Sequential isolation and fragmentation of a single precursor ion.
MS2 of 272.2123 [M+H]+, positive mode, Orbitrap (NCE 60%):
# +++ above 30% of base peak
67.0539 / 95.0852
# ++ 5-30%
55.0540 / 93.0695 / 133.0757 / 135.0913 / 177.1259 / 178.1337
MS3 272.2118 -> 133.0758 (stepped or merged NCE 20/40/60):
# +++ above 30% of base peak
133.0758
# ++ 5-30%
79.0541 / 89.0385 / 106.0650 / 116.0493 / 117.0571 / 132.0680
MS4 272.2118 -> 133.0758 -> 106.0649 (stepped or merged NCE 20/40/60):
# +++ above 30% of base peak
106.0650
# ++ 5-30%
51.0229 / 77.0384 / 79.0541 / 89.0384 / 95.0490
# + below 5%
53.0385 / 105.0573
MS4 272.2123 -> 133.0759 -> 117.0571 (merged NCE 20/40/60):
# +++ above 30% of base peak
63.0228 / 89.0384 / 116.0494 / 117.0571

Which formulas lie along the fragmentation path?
C17H26N3+ -(C9H17N)-> C8H9N2+ -(CHN)-> C7H8N+
C17H26N3+ -(C9H17N)-> C8H9N2+ -(H2N)-> C8H7N+
Candidate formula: C17H25N3. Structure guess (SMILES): Nc1ccc(N2CCN(C3CC4CCC3C4)CC2)cc1.
